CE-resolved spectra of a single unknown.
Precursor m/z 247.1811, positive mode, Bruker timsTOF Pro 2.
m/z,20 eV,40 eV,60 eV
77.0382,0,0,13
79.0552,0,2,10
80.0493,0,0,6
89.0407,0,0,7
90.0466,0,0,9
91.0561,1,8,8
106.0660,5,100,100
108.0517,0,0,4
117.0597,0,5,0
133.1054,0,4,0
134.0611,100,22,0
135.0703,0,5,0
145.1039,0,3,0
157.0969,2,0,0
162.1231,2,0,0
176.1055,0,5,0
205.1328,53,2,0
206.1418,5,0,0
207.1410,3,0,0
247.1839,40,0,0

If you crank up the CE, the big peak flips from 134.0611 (C8H8NO+) to 106.0660 (C7H8N+).
- Ion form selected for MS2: [M+H-H2O]+
- Which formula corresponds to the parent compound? C15H24N2O2
- Please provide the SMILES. CC(C)N(Cc1ccc(C(N)=O)cc1)CC(C)(C)O
